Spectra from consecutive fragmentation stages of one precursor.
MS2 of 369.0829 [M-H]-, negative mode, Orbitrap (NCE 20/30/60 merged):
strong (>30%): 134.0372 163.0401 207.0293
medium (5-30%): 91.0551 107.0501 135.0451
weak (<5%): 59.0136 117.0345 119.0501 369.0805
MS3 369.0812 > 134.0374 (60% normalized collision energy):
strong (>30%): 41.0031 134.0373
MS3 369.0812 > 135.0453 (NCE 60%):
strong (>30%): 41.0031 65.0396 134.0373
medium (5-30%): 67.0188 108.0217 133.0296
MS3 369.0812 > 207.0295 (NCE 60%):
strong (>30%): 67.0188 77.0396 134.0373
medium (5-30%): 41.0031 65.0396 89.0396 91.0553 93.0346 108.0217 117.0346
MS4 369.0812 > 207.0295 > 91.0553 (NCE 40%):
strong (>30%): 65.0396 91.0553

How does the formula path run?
C16H17O10- -(C8H11O8)-> C8H6O2-
C16H17O10- -(C8H10O8)-> C8H7O2-
C16H17O10- -(C6H10O5)-> C10H7O5-
Question: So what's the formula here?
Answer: C16H18O10
Question: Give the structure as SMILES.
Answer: O=C(O)C=Cc1cc2c(cc1OC1OC(CO)C(O)C(O)C1O)OCO2
Question: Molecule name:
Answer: Thyrsifloside
